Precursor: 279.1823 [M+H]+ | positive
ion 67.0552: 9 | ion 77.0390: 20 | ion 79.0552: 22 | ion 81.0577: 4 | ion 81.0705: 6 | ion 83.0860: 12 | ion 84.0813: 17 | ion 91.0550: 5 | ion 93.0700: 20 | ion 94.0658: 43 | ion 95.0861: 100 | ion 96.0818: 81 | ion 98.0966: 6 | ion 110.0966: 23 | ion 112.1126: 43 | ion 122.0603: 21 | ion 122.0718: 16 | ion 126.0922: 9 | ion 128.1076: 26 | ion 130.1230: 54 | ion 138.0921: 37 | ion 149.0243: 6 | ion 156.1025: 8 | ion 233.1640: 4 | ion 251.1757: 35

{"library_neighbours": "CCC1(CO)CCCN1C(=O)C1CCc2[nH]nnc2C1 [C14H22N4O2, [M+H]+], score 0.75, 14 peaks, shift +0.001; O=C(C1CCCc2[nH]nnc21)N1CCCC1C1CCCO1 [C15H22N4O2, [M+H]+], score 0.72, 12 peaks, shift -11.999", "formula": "C14H22N4O2", "fragments": "130.1230 C7H16NO+, 96.0818 C6H10N+, 95.0861 C7H11+", "smiles": "CC1CCCN(C(=O)C2CCc3[nH]nnc3C2)C1CO", "instrument": "Bruker timsTOF Pro 2", "collision_energy": "40 eV", "ccs": "166.3"}
